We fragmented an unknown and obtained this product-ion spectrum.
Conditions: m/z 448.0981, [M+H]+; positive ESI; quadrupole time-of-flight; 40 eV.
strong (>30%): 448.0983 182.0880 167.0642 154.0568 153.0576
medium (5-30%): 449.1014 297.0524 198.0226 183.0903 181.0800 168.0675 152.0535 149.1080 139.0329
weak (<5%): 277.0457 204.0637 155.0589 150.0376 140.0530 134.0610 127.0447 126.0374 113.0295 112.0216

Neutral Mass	447.0898
Precursor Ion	C18H21F3N3O3S2+
Formula	C18H20F3N3O3S2
Rdbe	9
Name	4-[methyl(2-methyl-4,5,6,7-tetrahydro-1,3-benzothiazol-7-yl)sulfamoyl]-N-(2,2,2-trifluoroethyl)benzamide
Smiles	Cc1nc2c(s1)C(N(C)S(=O)(=O)c1ccc(C(=O)NCC(F)(F)F)cc1)CCC2
